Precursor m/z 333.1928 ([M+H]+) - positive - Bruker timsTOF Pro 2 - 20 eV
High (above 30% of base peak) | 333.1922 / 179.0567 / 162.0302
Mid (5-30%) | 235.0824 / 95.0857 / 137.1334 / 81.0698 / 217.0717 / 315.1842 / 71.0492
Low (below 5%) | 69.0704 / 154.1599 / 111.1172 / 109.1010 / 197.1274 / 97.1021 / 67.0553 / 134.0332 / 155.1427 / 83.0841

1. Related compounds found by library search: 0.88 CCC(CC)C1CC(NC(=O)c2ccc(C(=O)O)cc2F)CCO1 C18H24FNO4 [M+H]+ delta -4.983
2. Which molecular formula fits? C17H24N4O3
3. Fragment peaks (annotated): 235.0824 C10H11N4O3+; 179.0567 C7H7N4O2+; 162.0302 C7H4N3O2+; 137.1334 C10H17+; 95.0857 C7H11+
4. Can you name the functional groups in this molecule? amide, pyridine, imidazole
5. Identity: 2-oxo-N-[2-(pentan-3-yl)oxan-4-yl]-1H,2H,3H-imidazo[4,5-b]pyridine-5-carboxamide
6. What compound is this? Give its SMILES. CCC(CC)C1CC(NC(=O)c2ccc3[nH]c(=O)[nH]c3n2)CCO1
